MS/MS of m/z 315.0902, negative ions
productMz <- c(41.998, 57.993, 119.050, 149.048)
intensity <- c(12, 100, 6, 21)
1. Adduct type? [M-H]-
2. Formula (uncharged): C17H17ClN2O2
3. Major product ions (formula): 119.050 C8H7O-, 57.993 CNO2-, 41.998 CNO-
4. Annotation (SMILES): O=C(NO)c1ccc(CN2CCCc3cc(Cl)ccc32)cc1
5. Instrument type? Orbitrap ID-X
6. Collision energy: NCE 60
